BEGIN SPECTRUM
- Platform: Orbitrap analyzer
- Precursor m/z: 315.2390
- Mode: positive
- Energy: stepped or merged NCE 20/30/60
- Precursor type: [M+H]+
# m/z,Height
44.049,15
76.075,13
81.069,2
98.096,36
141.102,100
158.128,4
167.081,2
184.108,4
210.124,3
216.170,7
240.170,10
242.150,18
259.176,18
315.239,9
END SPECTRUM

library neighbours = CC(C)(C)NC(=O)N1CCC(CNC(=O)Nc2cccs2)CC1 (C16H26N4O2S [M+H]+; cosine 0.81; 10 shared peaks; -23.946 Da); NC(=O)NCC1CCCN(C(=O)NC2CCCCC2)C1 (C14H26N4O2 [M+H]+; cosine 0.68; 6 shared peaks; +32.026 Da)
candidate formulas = C15H30N4O3 (-0.2 ppm)
formula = C15H30N4O3
groups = methoxy, urea, piperidine
smiles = COCCNC(=O)NCC1CCN(C(=O)NC(C)(C)C)CC1
